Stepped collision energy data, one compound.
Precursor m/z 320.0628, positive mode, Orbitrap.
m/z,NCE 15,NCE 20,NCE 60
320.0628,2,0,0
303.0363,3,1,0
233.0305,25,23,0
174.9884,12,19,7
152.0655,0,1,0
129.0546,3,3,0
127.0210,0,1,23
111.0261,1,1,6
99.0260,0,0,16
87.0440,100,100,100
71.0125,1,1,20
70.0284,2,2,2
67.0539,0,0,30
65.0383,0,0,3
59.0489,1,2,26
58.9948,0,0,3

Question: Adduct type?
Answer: [M+H]+
Question: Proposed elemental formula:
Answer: C12H17NO5S2
Question: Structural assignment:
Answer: Cc1cc(S(=O)(=O)NC(=O)CC2OCCCO2)sc1C
